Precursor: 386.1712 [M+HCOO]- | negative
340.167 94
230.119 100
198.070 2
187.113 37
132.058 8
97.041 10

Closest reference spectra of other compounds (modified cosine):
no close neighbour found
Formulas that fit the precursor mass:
C15H27F3NO2P (-0.4 ppm), C19H23N3O3 (-2.8 ppm), C13H25F2N3O5 (-9.5 ppm), C10H28N7O2PS (-9.6 ppm); 41 CHNOPSFCl formulas within 10 ppm
Proposed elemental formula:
C19H23N3O3
Which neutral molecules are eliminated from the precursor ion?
CH2O2 (formic acid from the adduct) to 340.167
Anyone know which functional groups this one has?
amide; benzene ring
Inferred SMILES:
c1(C)noc(CCNC(=O)C2CC23CC(C)(C)Oc2ccccc23)n1
Which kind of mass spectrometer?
Bruker timsTOF Pro 2
CE:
20/40/60 eV combined
Collision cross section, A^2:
198.8
